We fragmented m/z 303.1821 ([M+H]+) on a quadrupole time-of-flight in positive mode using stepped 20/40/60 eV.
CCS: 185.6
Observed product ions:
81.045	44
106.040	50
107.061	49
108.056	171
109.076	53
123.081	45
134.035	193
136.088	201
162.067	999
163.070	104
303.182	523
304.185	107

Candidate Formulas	C16H22N4O2 (+1.8 ppm), C15H27ClN2O2 (-4.2 ppm), C11H22F4N4O (+6.1 ppm), C9H19FN10O (+6.9 ppm); 16 CHNOPSFCl formulas within 10 ppm
Formula	C16H22N4O2
Smiles	O=C(Nc1cnc(C2CC2)nc1)NC1CCOC(C2CC2)C1
